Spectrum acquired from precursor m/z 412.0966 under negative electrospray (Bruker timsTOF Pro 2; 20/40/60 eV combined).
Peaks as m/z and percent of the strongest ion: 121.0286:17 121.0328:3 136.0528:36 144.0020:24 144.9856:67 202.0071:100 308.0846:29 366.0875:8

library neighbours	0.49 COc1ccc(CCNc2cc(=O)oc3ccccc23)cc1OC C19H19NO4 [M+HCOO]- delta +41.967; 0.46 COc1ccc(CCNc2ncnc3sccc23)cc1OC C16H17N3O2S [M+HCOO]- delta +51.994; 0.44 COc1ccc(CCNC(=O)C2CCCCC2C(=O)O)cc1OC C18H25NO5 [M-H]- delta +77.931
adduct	[M+HCOO]-
candidate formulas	C18H19ClFNO4 (-0.7 ppm), C13H22ClF4NO2S (-3.3 ppm), C11H15F6N3O4 (+4.7 ppm); 122 CHNOPSFCl formulas within 10 ppm
formula	C18H19ClFNO4
precursor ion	C19H20ClFNO6-
fragments	202.0071 C8H6ClFNO2-, 144.9856 C6H3ClFO-, 121.0286 C7H5O2-
smiles	COc1ccc(CCNC(=O)COc2ccc(F)c(Cl)c2)cc1OC
